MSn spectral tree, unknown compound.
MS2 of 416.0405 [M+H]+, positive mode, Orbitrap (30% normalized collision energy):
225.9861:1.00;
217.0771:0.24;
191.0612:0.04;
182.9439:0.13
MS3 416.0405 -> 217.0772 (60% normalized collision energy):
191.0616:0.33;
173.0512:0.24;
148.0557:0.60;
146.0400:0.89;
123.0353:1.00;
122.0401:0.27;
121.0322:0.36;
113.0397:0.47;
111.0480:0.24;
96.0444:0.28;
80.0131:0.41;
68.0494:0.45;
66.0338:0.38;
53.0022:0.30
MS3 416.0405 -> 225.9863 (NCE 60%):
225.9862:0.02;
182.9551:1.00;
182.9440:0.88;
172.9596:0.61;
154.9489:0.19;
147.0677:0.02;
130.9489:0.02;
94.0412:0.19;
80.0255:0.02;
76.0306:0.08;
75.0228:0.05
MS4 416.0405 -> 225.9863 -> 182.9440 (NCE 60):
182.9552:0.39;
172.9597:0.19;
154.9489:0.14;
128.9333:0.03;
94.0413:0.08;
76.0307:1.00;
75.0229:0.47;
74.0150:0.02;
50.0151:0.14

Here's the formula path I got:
C19H16BrFN3O2+ -(C7H6BrNO)-> C12H10FN2O+
C19H16BrFN3O2+ -(C10H7FN2O)-> C9H9BrNO+ -(C2H5N)-> C7H4BrO+
- Formula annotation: C19H15BrFN3O2
- Connectivity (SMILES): O=C(NCCn1nc(-c2ccc(F)cc2)ccc1=O)c1cccc(Br)c1
